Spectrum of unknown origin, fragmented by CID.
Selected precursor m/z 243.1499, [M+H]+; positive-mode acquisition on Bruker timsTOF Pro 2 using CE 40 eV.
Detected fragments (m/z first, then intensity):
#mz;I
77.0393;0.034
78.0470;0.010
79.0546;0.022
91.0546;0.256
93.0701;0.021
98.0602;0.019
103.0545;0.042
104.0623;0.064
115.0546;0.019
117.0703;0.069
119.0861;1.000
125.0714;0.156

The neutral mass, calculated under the [M+H]+ assumption, is 243.1499 - 1.0073 = 242.1426 Da.
Considering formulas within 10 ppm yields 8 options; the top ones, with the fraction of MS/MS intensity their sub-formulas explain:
C12H19FN2O2 -1.8 ppm, 92%
C15H18N2O +2.9 ppm, 100%
C13H23O2P -3.9 ppm, 82%
C8H15FN8 +9.3 ppm, 90%
Assigned: C15H18N2O; ppm error +2.9; rings + double bonds 8.
Fragment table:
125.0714 C6H9N2O+, loss of C9H10
119.0861 C9H11+, loss of C6H8N2O
117.0703 C9H9+, loss of C6H10N2O
104.0623 C8H8+, loss of C7H11N2O
103.0545 C8H7+, loss of C7H12N2O
91.0546 C7H7+, loss of C8H12N2O; benzyl/tropylium
77.0393 C6H5+, loss of C9H14N2O; phenyl
Fragmentation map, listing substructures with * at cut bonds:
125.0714 *n1cnc(C)c(C)c1=O
119.0861 *Cc1ccc(C)c(C)c1
117.0703 *Cc1ccc(C)c(C)c1
104.0623 *c1ccc(C)c(C)c1
Identified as 3-[(3,4-dimethylphenyl)methyl]-5,6-dimethyl-3,4-dihydropyrimidin-4-one (C15H18N2O); SMILES: Cc1ccc(Cn2cnc(C)c(C)c2=O)cc1C
